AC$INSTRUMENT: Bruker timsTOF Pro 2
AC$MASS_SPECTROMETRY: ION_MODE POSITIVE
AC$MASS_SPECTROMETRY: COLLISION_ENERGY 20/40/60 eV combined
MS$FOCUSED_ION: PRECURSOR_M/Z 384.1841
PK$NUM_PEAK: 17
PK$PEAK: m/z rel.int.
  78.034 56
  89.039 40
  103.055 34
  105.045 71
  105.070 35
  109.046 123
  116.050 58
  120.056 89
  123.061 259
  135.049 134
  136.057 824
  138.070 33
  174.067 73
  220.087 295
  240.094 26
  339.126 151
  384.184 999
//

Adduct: [M+H]+. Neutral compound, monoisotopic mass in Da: 383.1758. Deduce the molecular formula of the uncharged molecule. C20H22FN5O2. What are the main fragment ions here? 339.126 C18H16FN4O2+, 136.057 C8H7FN+, 135.049 C8H6FN+, 123.061 C8H8F+, 109.046 C7H6F+, 105.070 C8H9+, 89.039 C7H5+, 78.034 C5H4N+. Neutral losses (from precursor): C2H7N (dimethylamine or ethylamine) to 339.126. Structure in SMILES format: CN(C)Cc1cc(CNC(=O)CCc2nc(-c3ccccn3)no2)ccc1F.
